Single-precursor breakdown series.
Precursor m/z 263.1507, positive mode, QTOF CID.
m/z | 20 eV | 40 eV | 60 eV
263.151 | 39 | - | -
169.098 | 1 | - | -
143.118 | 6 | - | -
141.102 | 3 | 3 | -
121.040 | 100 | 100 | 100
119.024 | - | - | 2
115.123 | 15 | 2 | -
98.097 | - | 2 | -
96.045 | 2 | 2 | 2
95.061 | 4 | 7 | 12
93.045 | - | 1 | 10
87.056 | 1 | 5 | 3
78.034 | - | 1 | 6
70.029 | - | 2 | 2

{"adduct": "[M+H]+", "fragments": "121.040 C6H5N2O+; 115.123 C6H15N2+; 95.061 C5H7N2+; 93.045 C5H5N2+", "formula": "C13H18N4O2", "smiles": "CC(C)C1C(=O)NCCN1C(=O)Nc1ccncc1"}
